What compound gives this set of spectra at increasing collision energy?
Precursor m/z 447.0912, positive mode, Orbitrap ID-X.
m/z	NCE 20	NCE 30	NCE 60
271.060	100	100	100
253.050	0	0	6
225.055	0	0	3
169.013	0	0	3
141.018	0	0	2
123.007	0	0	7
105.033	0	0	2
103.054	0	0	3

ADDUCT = [M+H]+
FRAGMENTS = 271.060 C15H11O5+
FORMULA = C21H18O11
CLASS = Flavonoids / Flavonoid glycosides
SMILES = c1(O)c(O)c(OC2OC(C(=O)O)C(O)C(O)C2O)cc2oc(-c3ccccc3)cc(=O)c12
NAME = Baicalin
REPORTED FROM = Scutellaria baicalensis, Scutellaria lateriflora, Scutellaria barbata, Scutellaria amoena, among others
